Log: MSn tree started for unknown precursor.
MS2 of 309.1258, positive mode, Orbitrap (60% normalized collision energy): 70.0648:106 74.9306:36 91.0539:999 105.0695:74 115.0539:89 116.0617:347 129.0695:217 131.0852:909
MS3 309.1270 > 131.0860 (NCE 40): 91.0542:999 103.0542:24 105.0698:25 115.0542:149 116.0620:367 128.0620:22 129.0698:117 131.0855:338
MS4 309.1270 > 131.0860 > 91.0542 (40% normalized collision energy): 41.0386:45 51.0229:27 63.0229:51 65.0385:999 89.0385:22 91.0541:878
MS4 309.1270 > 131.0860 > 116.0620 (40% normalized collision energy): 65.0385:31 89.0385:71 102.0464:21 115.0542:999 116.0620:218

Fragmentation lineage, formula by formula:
C15H21N2O3S+ -(C5H10N2O3S)-> C10H11+ -(C3H4)-> C7H7+
C15H21N2O3S+ -(C5H10N2O3S)-> C10H11+ -(CH3)-> C9H8+
adduct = [M+H]+
formula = C15H20N2O3S
smiles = Cc1cccc(C2(C(=O)N3CCC(S(N)(=O)=O)C3)CC2)c1
